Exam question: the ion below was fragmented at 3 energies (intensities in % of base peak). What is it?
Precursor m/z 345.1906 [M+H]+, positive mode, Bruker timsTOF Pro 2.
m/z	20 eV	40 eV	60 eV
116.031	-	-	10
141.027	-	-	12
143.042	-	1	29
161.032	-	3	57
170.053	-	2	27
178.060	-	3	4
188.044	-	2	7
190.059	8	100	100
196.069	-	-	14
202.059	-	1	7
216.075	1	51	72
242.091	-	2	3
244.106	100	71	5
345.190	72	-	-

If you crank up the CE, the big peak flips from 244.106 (C11H13F3N3+) to 190.059 (C7H7F3N3+).
Label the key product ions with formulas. 244.106 C11H13F3N3+, 216.075 C9H9F3N3+, 190.059 C7H7F3N3+, 161.032 C6H4F3N2+, 143.042 C6H5F2N2+
Which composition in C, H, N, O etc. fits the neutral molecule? C16H23F3N4O
Propose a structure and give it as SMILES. Cc1cc(C(F)(F)F)nc(N2CCC(NC3CCOCC3)CC2)n1
Structure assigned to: 1-[4-methyl-6-(trifluoromethyl)pyrimidin-2-yl]-N-(oxan-4-yl)piperidin-4-amine
